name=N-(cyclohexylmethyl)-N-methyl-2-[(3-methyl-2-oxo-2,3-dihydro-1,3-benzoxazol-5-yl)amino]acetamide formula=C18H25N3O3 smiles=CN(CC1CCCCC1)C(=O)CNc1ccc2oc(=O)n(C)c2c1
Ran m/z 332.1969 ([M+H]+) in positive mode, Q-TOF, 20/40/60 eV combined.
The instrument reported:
strong (>30%): 177.066 [C9H9N2O2+]
medium (5-30%): 120.045 [C7H6NO+] 128.144 [C8H18N+] 149.048 [C8H7NO2+] 332.197 [C18H26N3O3+]
weak (<5%): 92.050 [C6H6N+] 97.101 [C7H13+]
